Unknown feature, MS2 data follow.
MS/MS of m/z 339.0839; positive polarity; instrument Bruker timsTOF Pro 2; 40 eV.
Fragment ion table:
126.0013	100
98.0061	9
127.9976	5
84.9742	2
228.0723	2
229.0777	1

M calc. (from [M+H]+): 339.0839 - 1.0073 = 338.0766 Da
For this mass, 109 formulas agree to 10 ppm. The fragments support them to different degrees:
C15H16ClFN4S -0.6 ppm, 100%
C9H15ClF4N4O3 -0.8 ppm, 100%
C15H18N2O3S2 +2.2 ppm, 100%
Tied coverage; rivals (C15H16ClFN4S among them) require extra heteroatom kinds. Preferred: C15H18N2O3S2, +2.2 ppm, RDBE 8.
Reading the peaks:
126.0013 C5H4NOS+, loss of C10H15NO2S
98.0061 C4H4NS+, loss of C11H15NO3S
Portions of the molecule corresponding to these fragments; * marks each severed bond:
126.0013 *C(=O)c1csc(C)n1
98.0061 *c1csc(C)n1
Our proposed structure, CCN(C(=O)c1csc(C)n1)c1ccccc1S(=O)(=O)CC, matches the formula C15H18N2O3S2.
